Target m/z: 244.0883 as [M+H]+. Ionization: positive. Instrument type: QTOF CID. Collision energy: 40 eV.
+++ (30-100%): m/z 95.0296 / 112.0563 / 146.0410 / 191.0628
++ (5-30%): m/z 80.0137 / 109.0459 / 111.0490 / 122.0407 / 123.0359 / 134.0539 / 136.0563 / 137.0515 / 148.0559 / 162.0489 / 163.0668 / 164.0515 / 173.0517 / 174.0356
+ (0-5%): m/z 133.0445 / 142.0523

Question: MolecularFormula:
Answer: C13H10FN3O
Question: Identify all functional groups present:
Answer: nitrile, benzene ring, aryl fluoride
Question: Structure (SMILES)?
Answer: N#CCCn1nc(-c2ccc(F)cc2)ccc1=O
